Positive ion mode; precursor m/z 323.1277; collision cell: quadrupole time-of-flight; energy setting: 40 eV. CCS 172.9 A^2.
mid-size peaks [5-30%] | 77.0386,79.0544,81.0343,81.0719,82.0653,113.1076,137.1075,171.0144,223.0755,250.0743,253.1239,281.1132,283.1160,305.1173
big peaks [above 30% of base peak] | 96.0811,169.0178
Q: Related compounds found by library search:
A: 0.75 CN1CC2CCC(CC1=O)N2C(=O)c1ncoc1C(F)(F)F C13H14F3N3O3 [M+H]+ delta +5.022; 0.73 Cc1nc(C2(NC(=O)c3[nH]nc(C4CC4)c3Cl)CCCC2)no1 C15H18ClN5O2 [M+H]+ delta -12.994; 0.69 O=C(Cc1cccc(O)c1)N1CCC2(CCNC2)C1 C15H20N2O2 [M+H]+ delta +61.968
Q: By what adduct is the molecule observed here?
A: [M+H]+
Q: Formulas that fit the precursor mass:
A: C12H22N2O6S (+1.8 ppm), C15H19ClN4O2 (+2.4 ppm), C18H17F3O2 (+7.3 ppm), C10H16F6N4O (-7.5 ppm); 58 CHNOPSFCl formulas within 10 ppm
Q: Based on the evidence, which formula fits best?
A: C15H19ClN4O2
Q: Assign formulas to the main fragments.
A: 169.0178 C7H6ClN2O+; 96.0811 C6H10N+; 82.0653 C5H8N+
Q: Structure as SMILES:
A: CN1CC2CCC(CC1=O)N2C(=O)c1[nH]nc(C2CC2)c1Cl
